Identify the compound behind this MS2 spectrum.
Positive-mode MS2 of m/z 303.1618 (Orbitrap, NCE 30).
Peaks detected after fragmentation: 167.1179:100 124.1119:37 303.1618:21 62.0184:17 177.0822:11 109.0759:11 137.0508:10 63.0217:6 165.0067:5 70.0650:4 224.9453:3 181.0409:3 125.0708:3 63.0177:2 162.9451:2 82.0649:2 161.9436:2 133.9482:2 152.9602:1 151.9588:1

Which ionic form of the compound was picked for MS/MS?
[M+H]+
Neutral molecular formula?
C16H19FN4O
Proposed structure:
CC1CN(C2CC2)CC1NC(=O)c1ncc2c(F)cccn12
